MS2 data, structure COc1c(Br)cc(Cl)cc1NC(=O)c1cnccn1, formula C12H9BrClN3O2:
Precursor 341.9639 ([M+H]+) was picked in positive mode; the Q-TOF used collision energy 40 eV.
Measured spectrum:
79.0296, 100 <C4H3N2+>; 93.0450, 6; 107.0240, 10 <C5H3N2O+>; 155.0616, 3; 182.0714, 3 <C11H8N3+>; 210.0704, 2; 245.0368, 4 <C12H8ClN3O+>; 246.0387, 3; 261.9791, 2; 323.9563, 4 <C12H8BrClN3O+>; 325.9478, 3
